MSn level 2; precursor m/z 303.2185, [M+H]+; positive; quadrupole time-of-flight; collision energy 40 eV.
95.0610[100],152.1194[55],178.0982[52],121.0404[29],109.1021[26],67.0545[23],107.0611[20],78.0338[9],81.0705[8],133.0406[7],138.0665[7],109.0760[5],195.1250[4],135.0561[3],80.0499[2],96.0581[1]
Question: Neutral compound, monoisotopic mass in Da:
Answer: 302.2107
Question: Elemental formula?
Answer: C17H26N4O
Question: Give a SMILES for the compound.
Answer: N(C)(C)Cc1ccnc(NC(=O)NC2CCCC3(CC3)C2)c1
